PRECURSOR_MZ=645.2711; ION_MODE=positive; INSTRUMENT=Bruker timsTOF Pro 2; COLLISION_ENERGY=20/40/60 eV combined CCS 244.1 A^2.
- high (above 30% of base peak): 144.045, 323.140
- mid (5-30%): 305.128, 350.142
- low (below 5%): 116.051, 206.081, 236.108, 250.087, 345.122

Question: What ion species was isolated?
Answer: [2M+H]+
Question: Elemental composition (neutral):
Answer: C19H18N2O3
Question: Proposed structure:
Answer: O=C(c1cccc2[nH]ccc12)N1CCOC(c2cccc(O)c2)C1
Question: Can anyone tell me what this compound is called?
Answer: 3-[4-(1H-indole-4-carbonyl)morpholin-2-yl]phenol
